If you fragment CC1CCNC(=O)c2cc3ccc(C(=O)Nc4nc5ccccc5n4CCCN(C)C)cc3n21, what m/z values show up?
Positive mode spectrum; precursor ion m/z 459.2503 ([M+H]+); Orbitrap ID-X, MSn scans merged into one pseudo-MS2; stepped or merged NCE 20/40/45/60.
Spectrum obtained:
58.065 86
63.023 116
86.096 304
87.023 133
88.018 165
114.034 927
132.044 191
142.029 640
143.037 40
143.073 39
154.065 41
160.039 107
169.052 190
170.024 329
188.034 983
198.079 54
199.050 79
213.103 161
241.098 999
459.250 194
